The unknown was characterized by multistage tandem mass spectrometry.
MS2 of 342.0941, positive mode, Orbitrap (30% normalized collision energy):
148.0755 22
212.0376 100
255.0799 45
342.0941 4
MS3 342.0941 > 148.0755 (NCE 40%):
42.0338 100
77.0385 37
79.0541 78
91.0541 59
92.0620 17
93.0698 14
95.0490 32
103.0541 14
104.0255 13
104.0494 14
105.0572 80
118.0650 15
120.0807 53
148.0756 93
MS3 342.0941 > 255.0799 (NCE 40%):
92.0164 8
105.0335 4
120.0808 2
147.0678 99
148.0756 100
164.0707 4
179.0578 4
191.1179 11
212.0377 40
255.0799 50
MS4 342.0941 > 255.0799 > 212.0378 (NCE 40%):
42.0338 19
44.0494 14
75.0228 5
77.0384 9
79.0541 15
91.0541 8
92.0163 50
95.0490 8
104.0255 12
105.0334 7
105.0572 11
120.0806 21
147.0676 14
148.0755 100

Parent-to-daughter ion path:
C14H20N3O3S2+ -(C5H10N2O2S2)-> C9H10NO+
C14H20N3O3S2+ -(C3H5NS)-> C11H15N2O3S+ -(C2H5N)-> C9H10NO3S+
- By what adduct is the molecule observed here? [M+H]+
- Empirical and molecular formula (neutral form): C14H19N3O3S2
- Inferred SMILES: c1cc(S(=O)(=O)N(C)C)ccc1C(=O)N1CCN=C1SCC
